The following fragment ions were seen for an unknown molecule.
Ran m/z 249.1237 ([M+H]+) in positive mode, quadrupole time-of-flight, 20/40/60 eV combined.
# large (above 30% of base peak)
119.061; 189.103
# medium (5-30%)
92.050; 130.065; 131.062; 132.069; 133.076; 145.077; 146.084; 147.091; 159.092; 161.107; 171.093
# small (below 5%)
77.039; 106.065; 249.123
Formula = C13H16N2O3
Smiles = COCC(=O)Nc1ccccc1N1CCCC1=O
